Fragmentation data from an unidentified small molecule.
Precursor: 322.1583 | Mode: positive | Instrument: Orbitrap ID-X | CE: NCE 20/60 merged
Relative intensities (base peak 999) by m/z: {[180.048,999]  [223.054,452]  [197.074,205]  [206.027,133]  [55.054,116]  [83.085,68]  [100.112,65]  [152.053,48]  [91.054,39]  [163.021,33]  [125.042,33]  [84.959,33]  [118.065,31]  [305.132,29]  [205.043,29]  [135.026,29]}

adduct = [M+H]+
neutral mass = 321.1511
precursor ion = C16H24N3O2S+
formula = C16H23N3O2S
groups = amide, urea, thiophene
smiles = C1CCc2c(sc(NC(=O)NC3CCCCC3)c2C(N)=O)C1
